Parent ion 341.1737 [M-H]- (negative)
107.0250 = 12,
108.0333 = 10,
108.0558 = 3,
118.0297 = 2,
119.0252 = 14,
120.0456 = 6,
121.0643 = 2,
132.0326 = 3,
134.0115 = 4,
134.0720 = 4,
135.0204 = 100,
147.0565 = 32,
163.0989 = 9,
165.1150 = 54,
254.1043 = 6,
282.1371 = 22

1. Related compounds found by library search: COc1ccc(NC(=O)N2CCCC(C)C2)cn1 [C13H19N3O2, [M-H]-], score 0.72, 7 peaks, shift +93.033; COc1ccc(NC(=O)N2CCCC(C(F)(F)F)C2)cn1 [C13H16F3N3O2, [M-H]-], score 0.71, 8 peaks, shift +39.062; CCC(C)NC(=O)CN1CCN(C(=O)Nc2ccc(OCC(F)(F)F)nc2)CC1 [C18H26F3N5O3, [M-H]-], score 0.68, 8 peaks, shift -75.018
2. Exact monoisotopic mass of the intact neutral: 342.1804
3. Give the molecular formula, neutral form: C17H22N6O2
4. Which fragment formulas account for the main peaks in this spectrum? 282.1371 C15H16N5O-; 165.1150 C8H13N4-; 147.0565 C8H7N2O-; 135.0204 C6H3N2O2-; 119.0252 C6H3N2O-
5. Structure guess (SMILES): COc1ccc(NC(=O)N2CCC(c3nnc4n3CCC4)CC2)cn1
6. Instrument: Bruker timsTOF Pro 2
7. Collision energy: 60 eV
8. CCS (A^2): 198.8
